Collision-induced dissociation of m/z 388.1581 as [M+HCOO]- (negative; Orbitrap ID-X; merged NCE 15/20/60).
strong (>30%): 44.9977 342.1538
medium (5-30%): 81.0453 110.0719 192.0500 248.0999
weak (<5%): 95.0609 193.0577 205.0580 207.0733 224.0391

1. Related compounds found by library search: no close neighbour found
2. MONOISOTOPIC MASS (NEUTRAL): 343.1609
3. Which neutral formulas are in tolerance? C17H23F2NO4 (+1.1 ppm), C11H25N3O9 (+2.4 ppm), C13H22FN7OS (+2.4 ppm), C18H19F2N5 (-2.8 ppm), C13H30NO5PS (+4.9 ppm); 24 CHNOPSFCl formulas within 5 ppm
4. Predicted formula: C18H19F2N5
5. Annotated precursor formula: C19H20F2N5O2-
6. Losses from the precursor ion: CH2O2 (formic acid from the adduct) to 342.1538
7. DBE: 11
8. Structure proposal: Cc1cn[nH]c1CNC1CCc2nc(-c3ccc(F)cc3F)cn2C1
